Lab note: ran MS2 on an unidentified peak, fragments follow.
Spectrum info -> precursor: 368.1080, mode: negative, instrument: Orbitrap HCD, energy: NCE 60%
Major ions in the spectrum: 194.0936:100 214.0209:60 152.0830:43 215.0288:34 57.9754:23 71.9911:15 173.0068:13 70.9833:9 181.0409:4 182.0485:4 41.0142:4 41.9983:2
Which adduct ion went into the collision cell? [M-H]-
Formula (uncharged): C19H19N3O3S
Connectivity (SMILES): CC(=O)N1CCC(C(=O)Nc2nc(-c3cc4ccccc4o3)cs2)CC1
